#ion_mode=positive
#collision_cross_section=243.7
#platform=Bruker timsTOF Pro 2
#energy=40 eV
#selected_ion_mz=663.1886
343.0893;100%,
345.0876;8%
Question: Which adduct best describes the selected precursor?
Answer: [2M+Na]+
Question: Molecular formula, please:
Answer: C16H17FN2O2S
Question: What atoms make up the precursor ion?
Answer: C32H34F2N4NaO4S2+
